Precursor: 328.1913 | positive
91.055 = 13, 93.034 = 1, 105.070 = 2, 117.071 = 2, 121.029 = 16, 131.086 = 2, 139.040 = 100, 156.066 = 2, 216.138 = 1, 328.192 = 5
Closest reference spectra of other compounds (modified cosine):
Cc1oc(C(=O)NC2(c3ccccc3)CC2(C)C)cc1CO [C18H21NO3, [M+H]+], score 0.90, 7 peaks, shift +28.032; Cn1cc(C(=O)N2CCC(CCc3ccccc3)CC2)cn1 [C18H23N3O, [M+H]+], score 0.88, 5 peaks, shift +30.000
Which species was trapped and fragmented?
[M+H]+
Candidate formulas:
C11H27FN5O3P (+1.4 ppm), C20H25NO3 (+1.8 ppm), C10H23F2N7O3 (+3.0 ppm), C15H31F2NS2 (-7.9 ppm), C13H30NO6P (+9.0 ppm); 28 CHNOPSFCl formulas within 10 ppm
Suggest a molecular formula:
C20H25NO3
Seeing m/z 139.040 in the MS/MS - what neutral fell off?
C13H19N
How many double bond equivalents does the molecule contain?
9
Suggested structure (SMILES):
Cc1oc(C(=O)N2CCC(C)(C)C(c3ccccc3)C2)cc1CO
MS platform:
Bruker timsTOF Pro 2
Energy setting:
40 eV
Collision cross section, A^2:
180.9
